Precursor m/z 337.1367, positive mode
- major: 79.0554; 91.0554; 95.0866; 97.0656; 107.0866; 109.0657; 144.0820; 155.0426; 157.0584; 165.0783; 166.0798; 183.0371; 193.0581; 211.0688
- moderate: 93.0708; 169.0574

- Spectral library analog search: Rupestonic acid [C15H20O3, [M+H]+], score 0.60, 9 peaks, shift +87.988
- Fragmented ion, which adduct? [M+H]+
- How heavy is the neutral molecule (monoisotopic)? 336.1285
- What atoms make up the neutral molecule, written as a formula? C17H18F2N2O3
- Detected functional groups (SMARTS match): amide, lactam, benzene ring, aryl fluoride
- Give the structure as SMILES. O=C1CN(C(=O)C2CC2C2CCOCC2)c2cc(F)c(F)cc2N1
- Instrument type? Bruker timsTOF Pro 2
- Collision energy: 40 eV
- Collision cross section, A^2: 174.1
